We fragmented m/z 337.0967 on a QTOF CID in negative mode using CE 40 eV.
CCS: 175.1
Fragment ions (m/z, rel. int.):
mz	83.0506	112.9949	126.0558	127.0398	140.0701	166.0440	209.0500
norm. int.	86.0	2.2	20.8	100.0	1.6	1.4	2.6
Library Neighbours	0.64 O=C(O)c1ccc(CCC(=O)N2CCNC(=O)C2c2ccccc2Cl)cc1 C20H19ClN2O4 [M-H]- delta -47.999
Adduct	[M-H]-
Neutral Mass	338.1033
Candidate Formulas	C8H21Cl2FN6O3 (+1.0 ppm), C16H19ClN2O4 (+1.9 ppm), C9H21F3N4O2S2 (-5.4 ppm), C16H22Cl2F2O (+7.1 ppm); 81 CHNOPSFCl formulas within 10 ppm
Formula	C16H19ClN2O4
Fragments	127.0398 C6H7O3-; 126.0558 C6H8NO2-; 83.0506 C5H7O-
Smiles	CC(C)(CC(=O)N1CCNC(=O)C1c1ccccc1Cl)C(=O)O
